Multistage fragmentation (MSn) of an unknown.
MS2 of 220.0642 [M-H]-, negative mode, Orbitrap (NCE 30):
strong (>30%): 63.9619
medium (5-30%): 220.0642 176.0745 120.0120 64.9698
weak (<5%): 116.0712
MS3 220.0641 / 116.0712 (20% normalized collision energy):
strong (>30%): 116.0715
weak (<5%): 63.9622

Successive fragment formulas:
C8H14NO4S-, minus C3H4O2S gives C5H10NO2-
- Predicted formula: C8H15NO4S
- Proposed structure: CC(C)C(C(=O)O)N1CCCS1(=O)=O
